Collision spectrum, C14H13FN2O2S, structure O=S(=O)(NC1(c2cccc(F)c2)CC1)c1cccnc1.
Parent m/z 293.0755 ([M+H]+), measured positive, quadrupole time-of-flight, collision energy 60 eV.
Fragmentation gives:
m/z 79.042 intensidad 100 <C5H5N+>
m/z 135.049 intensidad 24
m/z 133.045 intensidad 18 <C9H6F+>
m/z 150.072 intensidad 16 <C9H9FN+>
m/z 109.045 intensidad 14 <C7H6F+>
m/z 115.055 intensidad 12 <C9H7+>
m/z 122.040 intensidad 8 <C7H5FN+>
m/z 78.034 intensidad 6 <C5H4N+>
